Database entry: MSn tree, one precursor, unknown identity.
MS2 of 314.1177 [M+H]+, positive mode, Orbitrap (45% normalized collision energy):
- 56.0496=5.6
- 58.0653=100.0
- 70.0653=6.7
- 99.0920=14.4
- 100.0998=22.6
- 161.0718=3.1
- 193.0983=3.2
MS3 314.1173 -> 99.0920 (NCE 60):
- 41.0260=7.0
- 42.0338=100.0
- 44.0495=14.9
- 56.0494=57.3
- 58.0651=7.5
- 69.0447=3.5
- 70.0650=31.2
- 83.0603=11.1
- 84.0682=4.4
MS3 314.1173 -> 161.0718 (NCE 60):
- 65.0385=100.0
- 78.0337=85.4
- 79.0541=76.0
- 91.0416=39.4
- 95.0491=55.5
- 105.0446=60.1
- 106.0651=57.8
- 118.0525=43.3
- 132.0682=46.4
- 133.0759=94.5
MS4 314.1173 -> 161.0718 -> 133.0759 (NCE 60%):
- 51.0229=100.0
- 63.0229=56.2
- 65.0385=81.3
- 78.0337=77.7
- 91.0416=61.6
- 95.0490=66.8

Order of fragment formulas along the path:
C13H20N3O4S+ -(C8H9NO4S)-> C5H11N2+
Formula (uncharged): C13H19N3O4S. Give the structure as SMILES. COC(=O)c1ccc(S(=O)(=O)N2CCN(C)CC2)nc1C.
